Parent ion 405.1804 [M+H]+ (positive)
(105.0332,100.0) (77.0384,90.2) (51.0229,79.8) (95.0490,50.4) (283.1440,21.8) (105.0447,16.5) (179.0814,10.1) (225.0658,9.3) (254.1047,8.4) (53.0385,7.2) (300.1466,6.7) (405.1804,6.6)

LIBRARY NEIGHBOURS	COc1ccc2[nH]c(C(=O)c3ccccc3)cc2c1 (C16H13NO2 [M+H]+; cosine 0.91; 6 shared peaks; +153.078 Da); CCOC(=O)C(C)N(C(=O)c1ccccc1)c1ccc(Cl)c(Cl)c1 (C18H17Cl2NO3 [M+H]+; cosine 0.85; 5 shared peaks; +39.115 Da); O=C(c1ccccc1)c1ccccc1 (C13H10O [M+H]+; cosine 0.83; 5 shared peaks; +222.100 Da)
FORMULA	C24H24N2O4
PRECURSOR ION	C24H25N2O4+
DIAGNOSTIC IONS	105.0332 = benzoyl, 77.0384 = phenyl
GROUPS	amide; benzene ring
SMILES	CCOc1cc(NC(=O)c2ccccc2)c(OCC)cc1NC(=O)c1ccccc1
INSTRUMENT	Orbitrap ID-X, MSn scans merged into one pseudo-MS2
COLLISION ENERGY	merged NCE 20/30/40/60
